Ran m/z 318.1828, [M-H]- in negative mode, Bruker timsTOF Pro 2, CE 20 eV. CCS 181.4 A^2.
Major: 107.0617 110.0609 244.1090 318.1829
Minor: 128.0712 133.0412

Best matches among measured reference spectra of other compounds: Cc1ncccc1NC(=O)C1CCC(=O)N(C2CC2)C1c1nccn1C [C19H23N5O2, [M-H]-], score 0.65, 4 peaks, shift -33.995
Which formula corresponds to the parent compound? C17H25N3O3
Major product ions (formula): 244.1090 C13H14N3O2-; 110.0609 C6H8NO-; 107.0617 C6H7N2-
Top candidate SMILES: Cc1cnccc1NC(=O)N1CCCC(C(=O)OC(C)(C)C)C1
Compound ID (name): tert-butyl 1-[(3-methylpyridin-4-yl)carbamoyl]piperidine-3-carboxylate
